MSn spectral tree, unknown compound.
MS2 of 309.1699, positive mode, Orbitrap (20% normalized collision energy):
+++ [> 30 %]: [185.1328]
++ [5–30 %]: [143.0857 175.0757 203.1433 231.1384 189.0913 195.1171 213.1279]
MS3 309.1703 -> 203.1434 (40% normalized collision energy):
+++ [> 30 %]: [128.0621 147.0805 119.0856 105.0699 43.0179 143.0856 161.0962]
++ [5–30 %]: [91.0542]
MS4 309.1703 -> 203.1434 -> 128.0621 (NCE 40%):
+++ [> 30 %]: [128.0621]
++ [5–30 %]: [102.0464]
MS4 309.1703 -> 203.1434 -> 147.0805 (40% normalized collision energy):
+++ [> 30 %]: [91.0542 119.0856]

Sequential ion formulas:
C17H25O5+ -(C3H6O4)-> C14H19O+ -(C4H11O)-> C10H8+
C17H25O5+ -(C3H6O4)-> C14H19O+ -(C4H8)-> C10H11O+
- Precursor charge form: [M+H]+
- Top-ranked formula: C17H24O5
- To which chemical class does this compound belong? Terpene lactones
- Identify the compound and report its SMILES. C=C1C(=O)OC2CC(C)=C(C(C)CCCOC(C)=O)C(O)C12
- Name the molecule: Inulicin
